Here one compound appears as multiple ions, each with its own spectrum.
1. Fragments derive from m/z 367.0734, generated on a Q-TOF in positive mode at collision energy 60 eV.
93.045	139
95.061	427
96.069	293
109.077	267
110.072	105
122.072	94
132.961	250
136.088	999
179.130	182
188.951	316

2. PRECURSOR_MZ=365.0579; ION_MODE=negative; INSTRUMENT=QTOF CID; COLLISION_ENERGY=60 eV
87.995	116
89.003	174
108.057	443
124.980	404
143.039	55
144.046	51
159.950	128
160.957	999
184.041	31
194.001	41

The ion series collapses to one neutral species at 366.0661 from 367.0734 as [M+H]+; 366.0652 from 365.0579 as [M-H]-.
Formula	C16H16Cl2N4O2
Fragments	from the [M-H]- precursor, 194.001 C9H5ClNO2-, 160.957 C6H3Cl2O-, 124.980 C6H2ClO-, 108.057 C5H6N3-, 89.003 C6HO-
Smiles	Cc1nccnc1N1CCN(C(=O)c2c(O)cc(Cl)cc2Cl)CC1
